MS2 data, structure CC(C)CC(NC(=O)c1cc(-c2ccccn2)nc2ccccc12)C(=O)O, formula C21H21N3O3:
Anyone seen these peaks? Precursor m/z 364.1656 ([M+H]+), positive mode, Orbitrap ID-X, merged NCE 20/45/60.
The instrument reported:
364.1652|100%, 205.0759|86%
233.0711|33%, 206.0836|24%
318.1605|17%, 207.0915|14%
250.0972|11%, 320.1760|8%
248.1180|7%, 251.0815|7%
290.1654|6%, 235.0866|2%
238.0735|2%
